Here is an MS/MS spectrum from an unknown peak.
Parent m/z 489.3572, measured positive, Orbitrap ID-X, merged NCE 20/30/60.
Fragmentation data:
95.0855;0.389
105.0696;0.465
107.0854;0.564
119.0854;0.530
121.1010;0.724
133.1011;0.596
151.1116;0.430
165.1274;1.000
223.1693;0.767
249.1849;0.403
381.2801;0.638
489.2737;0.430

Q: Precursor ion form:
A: [M+H-H2O]+
Q: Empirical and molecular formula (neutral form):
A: C30H50O6
Q: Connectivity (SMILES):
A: CC1CC(C(O)C(C)(C)O)OC2CC3(C)C4(C)CCC5C(C)(C)C(=O)CCC5(C)C4CCC3(O)C12O
